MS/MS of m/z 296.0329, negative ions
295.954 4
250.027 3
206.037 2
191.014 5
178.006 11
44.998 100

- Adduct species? [M+HCOO]-
- Candidate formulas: C12H10ClNO3 (-0.9 ppm), C5H9F4N3O2S (-1.8 ppm), C8H8F3N3OS (+2.7 ppm), C8H11FNO5P (-4.7 ppm); 15 CHNOPSFCl formulas within 5 ppm
- Chemical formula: C12H10ClNO3
- Exercise: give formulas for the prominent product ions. 178.006 C9H5ClNO-, 44.998 CHO2-
- Count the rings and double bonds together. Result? 8
- Molecular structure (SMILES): CCn1cc(C(=O)O)c(=O)c2cc(Cl)ccc21
- Instrument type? Orbitrap ID-X
- CE: NCE 20
